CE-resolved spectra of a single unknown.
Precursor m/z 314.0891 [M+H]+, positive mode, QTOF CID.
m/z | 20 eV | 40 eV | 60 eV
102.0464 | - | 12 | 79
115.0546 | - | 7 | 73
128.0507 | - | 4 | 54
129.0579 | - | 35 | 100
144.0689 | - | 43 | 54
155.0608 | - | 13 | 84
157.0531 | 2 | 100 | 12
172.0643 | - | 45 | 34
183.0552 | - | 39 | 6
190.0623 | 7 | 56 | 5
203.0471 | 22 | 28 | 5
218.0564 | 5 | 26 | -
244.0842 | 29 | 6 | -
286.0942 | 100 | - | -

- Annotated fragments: 286.0942 C13H12N5O3+, 218.0564 C10H8N3O3+, 190.0623 C9H8N3O2+, 155.0608 C10H7N2+, 144.0689 C9H8N2+
- Molecular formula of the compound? C14H11N5O4
- Identify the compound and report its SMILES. Cc1nc(Cn2nc(-c3cccc([N+](=O)[O-])c3)ccc2=O)no1
- Chemical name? 2-[(5-methyl-1,2,4-oxadiazol-3-yl)methyl]-6-(3-nitrophenyl)-2,3-dihydropyridazin-3-one
